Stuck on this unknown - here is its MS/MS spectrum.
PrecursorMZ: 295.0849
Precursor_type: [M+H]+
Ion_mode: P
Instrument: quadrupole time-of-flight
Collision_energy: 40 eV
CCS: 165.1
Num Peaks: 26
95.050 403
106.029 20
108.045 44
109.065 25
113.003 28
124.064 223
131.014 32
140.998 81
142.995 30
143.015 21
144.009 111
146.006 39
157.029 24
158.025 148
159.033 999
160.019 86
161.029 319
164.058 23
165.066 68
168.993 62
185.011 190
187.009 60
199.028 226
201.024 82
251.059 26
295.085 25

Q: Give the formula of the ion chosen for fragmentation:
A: C14H16ClN2O3+
Q: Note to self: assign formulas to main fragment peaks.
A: 199.028 C8H8ClN2O2+; 185.011 C7H6ClN2O2+; 159.033 C6H8ClN2O+; 124.064 C6H8N2O+; 95.050 C6H7O+
Q: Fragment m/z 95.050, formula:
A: C6H7O+
Q: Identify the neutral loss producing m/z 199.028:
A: C6H8O
Q: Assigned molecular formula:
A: C14H15ClN2O3
Q: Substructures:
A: amide, pyridine, furan, aryl chloride
Q: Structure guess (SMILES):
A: C(=O)(CCc1ccc(C)o1)Nc1cc(Cl)c(=O)n(C)c1
Q: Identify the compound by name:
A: N-(5-chloro-1-methyl-6-oxo-1,6-dihydropyridin-3-yl)-3-(5-methylfuran-2-yl)propanamide
